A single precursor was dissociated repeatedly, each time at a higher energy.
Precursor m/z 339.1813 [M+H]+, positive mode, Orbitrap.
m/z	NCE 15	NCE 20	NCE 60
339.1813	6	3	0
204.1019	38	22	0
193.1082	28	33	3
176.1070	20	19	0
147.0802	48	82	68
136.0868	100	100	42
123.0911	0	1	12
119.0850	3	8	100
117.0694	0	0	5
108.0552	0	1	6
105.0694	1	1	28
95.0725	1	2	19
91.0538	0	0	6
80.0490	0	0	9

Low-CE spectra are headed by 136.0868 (C7H10N3+); high-CE spectra are headed by 119.0850 (C9H11+).
FRAGMENTS	193.1082 C9H13N4O+; 176.1070 C11H14NO+; 147.0802 C10H11O+; 136.0868 C7H10N3+; 119.0850 C9H11+; 105.0694 C8H9+; 95.0725 C6H9N+
FORMULA	C19H22N4O2
SMILES	CCn1cccc1-c1noc(CNC(=O)CCc2cccc(C)c2)n1
